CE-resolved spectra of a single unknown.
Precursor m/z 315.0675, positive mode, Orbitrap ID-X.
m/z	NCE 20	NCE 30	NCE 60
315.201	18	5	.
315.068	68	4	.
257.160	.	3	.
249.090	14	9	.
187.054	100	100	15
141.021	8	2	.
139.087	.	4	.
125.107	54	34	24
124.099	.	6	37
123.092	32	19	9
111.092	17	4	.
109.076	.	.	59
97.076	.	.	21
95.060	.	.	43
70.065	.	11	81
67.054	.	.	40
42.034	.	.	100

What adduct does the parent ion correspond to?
[M+H]+
From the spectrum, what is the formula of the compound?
C12H15ClN4O2S
Can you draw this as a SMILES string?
n1cccc(Cl)c1NS(=O)(=O)c1c(C)nn(CC)c1C
